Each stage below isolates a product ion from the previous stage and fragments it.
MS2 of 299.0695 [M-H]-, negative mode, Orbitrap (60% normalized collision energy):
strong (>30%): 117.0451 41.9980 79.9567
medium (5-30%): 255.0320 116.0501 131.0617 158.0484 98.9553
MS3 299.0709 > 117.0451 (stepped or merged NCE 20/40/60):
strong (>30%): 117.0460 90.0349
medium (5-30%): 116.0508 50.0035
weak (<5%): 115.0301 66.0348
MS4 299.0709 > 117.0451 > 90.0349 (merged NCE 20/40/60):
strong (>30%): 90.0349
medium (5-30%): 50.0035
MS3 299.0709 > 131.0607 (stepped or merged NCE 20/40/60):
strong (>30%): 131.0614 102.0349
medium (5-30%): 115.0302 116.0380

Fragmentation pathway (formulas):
C15H12ClN4O- -(C8H7ClN2O)-> C7H5N2- -(CHN)-> C6H4N-
C15H12ClN4O- -(C7H5ClN2O)-> C8H7N2-
Formula: C15H13ClN4O
Smiles: Cn1nnc2cc(CNC(=O)c3cccc(Cl)c3)ccc21
Name: 3-CHLORO-N-[(1-METHYL-1H-1,2,3-BENZOTRIAZOL-5-YL)METHYL]BENZAMIDE
